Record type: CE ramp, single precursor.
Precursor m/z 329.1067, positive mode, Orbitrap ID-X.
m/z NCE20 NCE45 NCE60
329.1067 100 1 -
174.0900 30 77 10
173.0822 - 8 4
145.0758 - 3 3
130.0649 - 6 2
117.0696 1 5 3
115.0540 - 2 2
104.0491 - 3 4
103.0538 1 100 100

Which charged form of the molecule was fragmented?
[M+H]+
Identify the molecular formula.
C16H16N4O2S
Structure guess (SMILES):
Cc1ccc(S(=O)(=O)Nn2nnc(-c3ccccc3)c2C)cc1
Title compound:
4-methyl-N-(5-methyl-4-phenyl-1H-1,2,3-triazol-1-yl)benzenesulfonamide
